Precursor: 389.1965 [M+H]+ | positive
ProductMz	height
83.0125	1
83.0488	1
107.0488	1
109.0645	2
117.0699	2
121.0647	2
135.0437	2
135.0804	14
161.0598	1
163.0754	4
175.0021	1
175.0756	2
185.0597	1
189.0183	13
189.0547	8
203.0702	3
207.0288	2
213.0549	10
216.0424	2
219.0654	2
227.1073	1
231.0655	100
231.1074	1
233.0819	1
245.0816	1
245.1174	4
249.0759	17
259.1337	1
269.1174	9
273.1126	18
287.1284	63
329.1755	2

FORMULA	C22H28O6
CLASS	Benzopyrans / 1-benzopyrans
SMILES	CCCC(CC(=O)O)c1c(O)c2c(c3c1OC(C)(C)C=C3)OC(C)C(C)C2=O
NAME	Calolongic acid
MAIN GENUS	Calophyllum
INSTRUMENT	Orbitrap ID-X
COLLISION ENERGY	NCE 60
